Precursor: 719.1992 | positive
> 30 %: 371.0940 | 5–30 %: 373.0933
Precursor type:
[2M+Na]+
Elemental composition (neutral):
C19H16N4OS
MS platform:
Bruker timsTOF Pro 2
Collision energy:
40 eV
Collision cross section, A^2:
266.4
